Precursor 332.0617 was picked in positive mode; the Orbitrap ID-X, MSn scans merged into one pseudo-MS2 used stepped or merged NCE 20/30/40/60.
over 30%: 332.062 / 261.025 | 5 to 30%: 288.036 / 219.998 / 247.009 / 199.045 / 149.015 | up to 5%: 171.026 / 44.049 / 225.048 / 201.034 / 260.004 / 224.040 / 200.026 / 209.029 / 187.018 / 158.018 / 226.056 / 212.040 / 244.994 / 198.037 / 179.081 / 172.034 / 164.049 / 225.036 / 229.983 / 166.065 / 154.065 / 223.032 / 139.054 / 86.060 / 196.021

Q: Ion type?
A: [M+H]+
Q: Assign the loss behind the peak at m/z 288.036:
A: C2H4O
Q: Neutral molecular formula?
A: C16H14ClN3OS
Q: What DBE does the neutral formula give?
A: 11
Q: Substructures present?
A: benzene ring; morpholine; thiophene; pyrimidine; aryl chloride
Q: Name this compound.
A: 4-[5-(4-chlorophenyl)thieno[2,3-d]pyrimidin-4-yl]morpholine
Q: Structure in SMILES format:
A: Clc1ccc(-c2csc3ncnc(N4CCOCC4)c23)cc1
